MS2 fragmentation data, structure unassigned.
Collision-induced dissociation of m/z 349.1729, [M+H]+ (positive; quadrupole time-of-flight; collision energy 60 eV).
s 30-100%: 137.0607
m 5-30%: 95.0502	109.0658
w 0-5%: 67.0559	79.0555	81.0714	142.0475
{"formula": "C19H22F2N2O2", "smiles": "Cc1oc(C)c(C(=O)NCC2CCN(c3ccc(F)c(F)c3)C2)c1C"}
